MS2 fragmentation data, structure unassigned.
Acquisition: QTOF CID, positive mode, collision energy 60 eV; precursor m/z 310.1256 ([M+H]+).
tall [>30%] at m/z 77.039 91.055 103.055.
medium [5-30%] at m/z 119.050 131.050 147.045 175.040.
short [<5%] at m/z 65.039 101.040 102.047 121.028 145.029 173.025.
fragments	175.040 C10H7O3+, 131.050 C9H7O+, 77.039 C6H5+, 65.039 C5H5+
formula	C16H17F2NO3
rdbe	8
groups	carboxylic acid; tertiary amine; benzene ring; furan
smiles	OC(=O)c1oc2ccccc2c1CN(CC(F)F)C1CCC1
